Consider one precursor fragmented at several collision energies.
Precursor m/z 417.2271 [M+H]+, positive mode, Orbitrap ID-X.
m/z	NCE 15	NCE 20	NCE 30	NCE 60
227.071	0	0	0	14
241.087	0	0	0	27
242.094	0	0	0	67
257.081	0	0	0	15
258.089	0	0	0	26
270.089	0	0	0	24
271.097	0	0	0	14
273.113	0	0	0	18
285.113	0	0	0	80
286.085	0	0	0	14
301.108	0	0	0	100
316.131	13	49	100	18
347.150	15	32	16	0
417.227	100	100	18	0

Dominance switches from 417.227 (C24H33O6+) to 301.108 (C17H17O5+) across the collision energy range.
{"formula": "C24H32O6", "class": "Tannins / Hydrolyzable tannins", "smiles": "COc1cc2c(c(OC)c1OC)-c1c(cc(OC)c(OC)c1OC)CC(C)C(C)C2", "name": "schisandrin A"}
